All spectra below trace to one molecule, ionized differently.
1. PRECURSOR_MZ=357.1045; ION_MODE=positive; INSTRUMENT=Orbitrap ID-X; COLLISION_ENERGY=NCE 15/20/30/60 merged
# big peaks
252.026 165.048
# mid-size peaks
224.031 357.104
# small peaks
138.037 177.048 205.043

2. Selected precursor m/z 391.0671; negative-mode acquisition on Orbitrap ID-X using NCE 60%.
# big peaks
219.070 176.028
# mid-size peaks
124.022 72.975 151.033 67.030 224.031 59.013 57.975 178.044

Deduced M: 356.0972 from 357.1045 as [M+H]+; 356.0977 from 391.0671 as [M+Cl]-.
Q: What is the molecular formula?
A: C14H20N4O3S2
Q: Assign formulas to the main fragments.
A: from the [M+H]+ precursor, 252.026 C10H10N3OS2+, 224.031 C9H10N3S2+, 165.048 C8H9N2S+
Q: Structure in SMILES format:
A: Cc1sc2nc(SCC(=O)NCCOCCO)nc(N)c2c1C
